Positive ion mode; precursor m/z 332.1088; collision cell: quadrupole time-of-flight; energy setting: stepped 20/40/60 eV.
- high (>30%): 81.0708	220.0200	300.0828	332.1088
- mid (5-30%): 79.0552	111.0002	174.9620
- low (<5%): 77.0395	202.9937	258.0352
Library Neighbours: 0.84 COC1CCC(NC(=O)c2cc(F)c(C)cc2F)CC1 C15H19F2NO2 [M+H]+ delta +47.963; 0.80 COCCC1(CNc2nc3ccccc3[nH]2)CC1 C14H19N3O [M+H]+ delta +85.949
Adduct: [M+H]+
Candidate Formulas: C15H22ClNO3S (+1.9 ppm), C13H13N7O4 (-4.2 ppm), C16H14F5NO (+5.9 ppm); 65 CHNOPSFCl formulas within 10 ppm
Formula: C15H22ClNO3S
Diagnostic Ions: 77.0395 = phenyl
Rdbe: 5
Smiles: COC1CCC(NCCS(=O)(=O)c2ccc(Cl)cc2)CC1
